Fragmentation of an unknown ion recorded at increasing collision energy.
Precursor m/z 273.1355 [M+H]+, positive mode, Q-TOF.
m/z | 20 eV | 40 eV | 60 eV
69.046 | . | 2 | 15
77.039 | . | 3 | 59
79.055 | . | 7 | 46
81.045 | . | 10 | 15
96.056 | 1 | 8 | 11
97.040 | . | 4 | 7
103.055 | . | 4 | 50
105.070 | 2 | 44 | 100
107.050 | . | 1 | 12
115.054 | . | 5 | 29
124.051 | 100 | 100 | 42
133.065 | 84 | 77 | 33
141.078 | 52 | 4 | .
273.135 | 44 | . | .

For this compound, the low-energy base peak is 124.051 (C5H6N3O+) and the high-energy base peak is 105.070 (C8H9+).
Main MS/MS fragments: 141.078 C5H9N4O+, 133.065 C9H9O+, 124.051 C5H6N3O+, 115.054 C9H7+, 107.050 C7H7O+, 105.070 C8H9+, 103.055 C8H7+, 96.056 C4H6N3+
Assigned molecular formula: C14H16N4O2
2D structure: Cn1cc(NC(=O)NC2CCc3c(O)cccc32)cn1
Compound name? 1-(4-hydroxy-2,3-dihydro-1H-inden-1-yl)-3-(1-methyl-1H-pyrazol-4-yl)urea
